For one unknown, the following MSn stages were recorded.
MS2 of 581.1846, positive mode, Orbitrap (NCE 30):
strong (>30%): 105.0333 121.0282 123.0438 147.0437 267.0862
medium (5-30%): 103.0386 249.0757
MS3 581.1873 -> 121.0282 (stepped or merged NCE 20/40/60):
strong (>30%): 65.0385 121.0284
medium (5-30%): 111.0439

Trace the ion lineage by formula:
C27H33O14+ -(C20H28O12)-> C7H5O2+
{"adduct": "[M+H]+", "formula": "C27H32O14", "smiles": "O=C(OCC1OC(Oc2ccc(O)cc2COC(=O)C2(O)C(O)CCC(O)C2O)C(O)C(O)C1O)c1ccccc1"}
